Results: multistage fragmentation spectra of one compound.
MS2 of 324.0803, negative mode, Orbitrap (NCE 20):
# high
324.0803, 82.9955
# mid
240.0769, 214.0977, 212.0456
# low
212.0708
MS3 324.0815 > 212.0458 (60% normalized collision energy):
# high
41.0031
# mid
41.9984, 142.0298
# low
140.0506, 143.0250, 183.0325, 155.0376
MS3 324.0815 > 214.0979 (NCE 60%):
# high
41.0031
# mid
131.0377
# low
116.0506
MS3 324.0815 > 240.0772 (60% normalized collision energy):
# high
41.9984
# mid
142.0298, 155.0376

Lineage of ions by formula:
C17H14N3O2S- -(C6H8S)-> C11H6N3O2-
C17H14N3O2S- -(C5H2OS)-> C12H12N3O-
C17H14N3O2S- -(C4H4S)-> C13H10N3O2-
Adduct: [M-H]-
Formula: C17H15N3O2S
Smiles: c1(-c2ccc(OCC)nn2)cccc(NC(=O)c2cccs2)c1
